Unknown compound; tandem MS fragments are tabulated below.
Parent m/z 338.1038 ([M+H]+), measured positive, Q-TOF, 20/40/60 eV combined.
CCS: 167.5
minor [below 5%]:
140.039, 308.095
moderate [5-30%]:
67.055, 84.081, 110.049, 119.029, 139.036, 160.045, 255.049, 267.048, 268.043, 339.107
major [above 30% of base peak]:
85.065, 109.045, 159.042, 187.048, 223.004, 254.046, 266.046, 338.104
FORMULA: C14H18F3NO3S
SMILES: C1(CN(C)S(=O)(=O)c2ccc(CC(F)(F)F)cc2)CCOC1
